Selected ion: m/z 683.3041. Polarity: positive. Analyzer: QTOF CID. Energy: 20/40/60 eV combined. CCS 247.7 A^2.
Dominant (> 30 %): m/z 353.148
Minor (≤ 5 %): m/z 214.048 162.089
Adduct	[2M+Na]+
Formula	C18H22N2O4
Fragments	353.148 C18H22N2NaO4+
Smiles	c12ccccc1CN(CC(=O)N1CCCCC1CCC(=O)O)C2=O
